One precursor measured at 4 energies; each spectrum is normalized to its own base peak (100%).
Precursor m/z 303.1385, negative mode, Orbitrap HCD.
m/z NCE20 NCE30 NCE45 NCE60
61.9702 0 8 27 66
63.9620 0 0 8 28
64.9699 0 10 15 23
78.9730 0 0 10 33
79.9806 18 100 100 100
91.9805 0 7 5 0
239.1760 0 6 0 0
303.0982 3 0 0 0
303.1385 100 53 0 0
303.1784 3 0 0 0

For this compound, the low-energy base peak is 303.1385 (C13H23N2O4S-) and the high-energy base peak is 79.9806 (H2NO2S-).
Q: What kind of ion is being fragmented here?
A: [M-H]-
Q: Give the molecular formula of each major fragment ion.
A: 79.9806 H2NO2S-; 78.9730 HNO2S-; 64.9699 HO2S-; 63.9620 O2S-; 61.9702 NOS-
Q: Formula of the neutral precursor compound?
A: C13H24N2O4S
Q: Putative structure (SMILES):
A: COCC1(C(=O)N2CC(C)C(CS(N)(=O)=O)C2)CCC1
